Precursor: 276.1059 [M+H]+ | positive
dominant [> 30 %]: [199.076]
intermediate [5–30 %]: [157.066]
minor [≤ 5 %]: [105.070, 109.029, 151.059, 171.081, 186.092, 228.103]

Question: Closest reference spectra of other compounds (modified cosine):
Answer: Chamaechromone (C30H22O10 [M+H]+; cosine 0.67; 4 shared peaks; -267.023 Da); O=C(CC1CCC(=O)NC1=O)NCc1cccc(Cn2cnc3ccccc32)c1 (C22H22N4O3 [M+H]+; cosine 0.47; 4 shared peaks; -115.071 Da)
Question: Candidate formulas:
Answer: C15H17NO2S (+2.3 ppm), C7H14ClN9O (-8.6 ppm), C9H17ClF3N3O (-9.5 ppm); 25 CHNOPSFCl formulas within 10 ppm
Question: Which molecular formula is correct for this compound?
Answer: C15H17NO2S
Question: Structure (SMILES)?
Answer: C(NC(=O)c1ccoc1C)c1cccc(CSC)c1
Question: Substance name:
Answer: 2-methyl-N-({3-[(methylsulfanyl)methyl]phenyl}methyl)furan-3-carboxamide
Question: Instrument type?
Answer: Bruker timsTOF Pro 2
Question: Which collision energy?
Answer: 20 eV
Question: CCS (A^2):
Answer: 164.4
